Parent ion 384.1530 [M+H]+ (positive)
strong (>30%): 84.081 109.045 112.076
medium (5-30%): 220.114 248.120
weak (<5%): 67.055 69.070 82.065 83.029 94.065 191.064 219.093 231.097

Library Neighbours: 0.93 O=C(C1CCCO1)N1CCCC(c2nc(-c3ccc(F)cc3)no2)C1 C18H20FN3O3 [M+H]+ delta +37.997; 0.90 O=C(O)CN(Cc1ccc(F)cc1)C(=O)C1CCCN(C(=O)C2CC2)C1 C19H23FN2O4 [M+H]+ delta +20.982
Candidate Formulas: C21H19F2N3O2 (+3.1 ppm), C17H25ClF3NO3 (-4.7 ppm), C12H22F5N3O5 (-5.8 ppm); 99 CHNOPSFCl formulas within 10 ppm
Formula: C21H19F2N3O2
Fragments: 248.120 C13H15FN3O+, 112.076 C6H10NO+, 109.045 C7H6F+, 94.065 C6H8N+, 84.081 C5H10N+
Diagnostic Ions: 109.045 = fluorobenzyl; 84.081 = tetrahydropyridinium (piperidine type)
Rdbe: 13
Name: 2-(2-fluorophenyl)-1-{3-[3-(4-fluorophenyl)-1,2,4-oxadiazol-5-yl]piperidin-1-yl}ethan-1-one
Smiles: c1(CC(=O)N2CCCC(c3nc(-c4ccc(F)cc4)no3)C2)ccccc1F
Instrument: Bruker timsTOF Pro 2
Collision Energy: 40 eV
Ccs: 178.4
